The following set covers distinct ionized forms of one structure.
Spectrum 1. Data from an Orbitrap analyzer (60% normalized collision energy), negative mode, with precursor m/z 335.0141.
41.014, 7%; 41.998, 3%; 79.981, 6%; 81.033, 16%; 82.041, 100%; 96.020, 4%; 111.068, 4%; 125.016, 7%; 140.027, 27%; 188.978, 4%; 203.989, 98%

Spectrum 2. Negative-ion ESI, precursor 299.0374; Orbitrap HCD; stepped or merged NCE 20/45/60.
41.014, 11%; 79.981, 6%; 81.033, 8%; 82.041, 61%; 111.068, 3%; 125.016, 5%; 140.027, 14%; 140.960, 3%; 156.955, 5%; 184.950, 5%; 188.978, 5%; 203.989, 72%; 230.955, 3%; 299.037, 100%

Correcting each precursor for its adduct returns 300.0447 from 335.0141 as [M+Cl]-; 300.0447 from 299.0374 as [M-H]-.
Q: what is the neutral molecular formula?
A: C11H13ClN4O2S
Q: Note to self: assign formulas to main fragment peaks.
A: from the [M+Cl]- precursor, 203.989 C7H7ClNO2S-; 125.016 C7H6Cl-; 82.041 C3H4N3-; 81.033 C3H3N3-; 79.981 H2NO2S-
Q: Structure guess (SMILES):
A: Cc1ccc(Cl)cc1S(=O)(=O)NCCc1ncn[nH]1
